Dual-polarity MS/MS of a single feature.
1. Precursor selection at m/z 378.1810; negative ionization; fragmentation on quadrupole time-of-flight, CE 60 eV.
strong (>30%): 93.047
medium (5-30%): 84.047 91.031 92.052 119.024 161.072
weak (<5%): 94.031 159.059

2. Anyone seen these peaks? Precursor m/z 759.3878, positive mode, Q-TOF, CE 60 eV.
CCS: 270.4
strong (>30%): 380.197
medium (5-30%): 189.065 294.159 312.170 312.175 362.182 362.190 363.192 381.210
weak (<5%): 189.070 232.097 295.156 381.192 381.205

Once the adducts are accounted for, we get 379.1883 from 378.1810 as [M-H]-, 379.1903 from 759.3878 as [2M+H]+.
1. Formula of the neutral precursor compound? C22H25N3O3
2. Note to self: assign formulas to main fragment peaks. from the [2M+H]+ precursor, 380.197 C22H26N3O3+; 312.170 C18H22N3O2+; 294.159 C18H20N3O+; 189.065 C10H9N2O2+
3. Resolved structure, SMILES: n1ccc(C(=O)N2CCC(c3ccccc3)C(CO)C2)cc1NC(=O)C1CC1
4. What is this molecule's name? N-{4-[(3R,4R)-3-(hydroxymethyl)-4-phenylpiperidine-1-carbonyl]pyridin-2-yl}cyclopropanecarboxamide
